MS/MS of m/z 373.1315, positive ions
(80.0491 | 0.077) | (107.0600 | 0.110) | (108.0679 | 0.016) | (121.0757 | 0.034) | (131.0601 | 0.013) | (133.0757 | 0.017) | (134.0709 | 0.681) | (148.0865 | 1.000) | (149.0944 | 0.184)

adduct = [M+H]+
formula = C18H20N4O3S
smiles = Cc1ncc(NS(=O)(=O)c2ccc3c(c2)CCCC(=O)N3)c(C2CC2)n1
instrument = Orbitrap ID-X
collision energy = NCE 60
